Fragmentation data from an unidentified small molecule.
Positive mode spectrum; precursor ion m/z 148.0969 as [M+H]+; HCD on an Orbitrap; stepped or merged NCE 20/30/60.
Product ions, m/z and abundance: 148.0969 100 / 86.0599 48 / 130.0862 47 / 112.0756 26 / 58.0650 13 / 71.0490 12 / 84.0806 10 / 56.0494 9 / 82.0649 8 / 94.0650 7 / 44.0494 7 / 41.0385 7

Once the [M+H]+ adduct is accounted for, M = 148.0969 - 1.0073 = 147.0896 Da.
Restricting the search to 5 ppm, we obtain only C6H13NO3 (deviation +0.5 ppm, RDBE 1).
Observed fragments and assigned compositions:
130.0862 C6H12NO2+, loss of water (H2O)
112.0756 C6H10NO+, loss of two waters (H4O2)
86.0599 C4H8NO+, loss of C2H6O2
71.0490 C4H7O+, loss of C2H7NO2
58.0650 C3H8N+, loss of C3H6O3
Portions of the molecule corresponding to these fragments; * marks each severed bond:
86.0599 *CCNC(*)CO
Verdict: Fagomine, formula C6H13NO3, SMILES OCC1NCCC(O)C1O.
Compound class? Organoheterocyclic compounds > Piperidines
